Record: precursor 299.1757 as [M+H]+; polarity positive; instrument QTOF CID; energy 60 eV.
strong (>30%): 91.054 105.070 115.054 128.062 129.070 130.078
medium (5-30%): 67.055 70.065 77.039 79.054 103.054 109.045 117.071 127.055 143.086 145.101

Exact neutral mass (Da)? 298.1681. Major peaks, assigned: 143.086 C11H11+; 129.070 C10H9+; 128.062 C10H8+; 127.055 C10H7+; 91.054 C7H7+; 77.039 C6H5+; 70.065 C4H8N+. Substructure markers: 91.054 = benzyl/tropylium; 77.039 = phenyl. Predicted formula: C18H22N2O2. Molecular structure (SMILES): CC(=O)NCCC(=O)NC(C)Cc1ccc2ccccc2c1.
